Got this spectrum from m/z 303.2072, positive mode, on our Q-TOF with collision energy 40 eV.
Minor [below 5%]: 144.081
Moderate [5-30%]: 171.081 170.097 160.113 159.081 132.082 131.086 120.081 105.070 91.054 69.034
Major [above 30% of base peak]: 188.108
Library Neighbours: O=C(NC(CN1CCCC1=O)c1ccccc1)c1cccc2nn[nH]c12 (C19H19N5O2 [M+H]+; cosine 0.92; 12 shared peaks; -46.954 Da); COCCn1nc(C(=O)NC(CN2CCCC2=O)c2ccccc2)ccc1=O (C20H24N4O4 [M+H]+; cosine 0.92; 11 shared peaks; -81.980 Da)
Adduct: [M+H]+
Formula: C18H26N2O2
Fragments: 188.108 C12H14NO+; 170.097 C12H12N+; 160.113 C11H14N+; 120.081 C8H10N+; 105.070 C8H9+
Smiles: O=C1CCCN1CC(NCC1CCCCO1)c1ccccc1
